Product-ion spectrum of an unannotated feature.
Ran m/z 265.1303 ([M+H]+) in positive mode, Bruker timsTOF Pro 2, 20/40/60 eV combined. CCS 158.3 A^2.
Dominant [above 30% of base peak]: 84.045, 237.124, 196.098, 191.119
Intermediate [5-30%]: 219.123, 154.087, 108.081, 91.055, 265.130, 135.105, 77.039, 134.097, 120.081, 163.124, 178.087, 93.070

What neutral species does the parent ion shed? CH2O2 (formic acid (or H2O + CO)) to 219.123
Formula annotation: C12H16N4O3
Enter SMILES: Cn1cc(C(=O)N2CCC3(C(=O)O)CCCC23)nn1
